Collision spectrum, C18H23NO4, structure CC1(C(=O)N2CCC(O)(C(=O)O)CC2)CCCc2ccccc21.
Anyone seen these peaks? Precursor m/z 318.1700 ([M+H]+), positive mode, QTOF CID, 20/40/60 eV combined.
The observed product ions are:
91.055 8, 105.070 5, 115.055 4, 116.062 2, 117.070 16, 129.070 2, 130.078 6, 143.086 3, 145.102 100, 146.082 8, 318.171 40
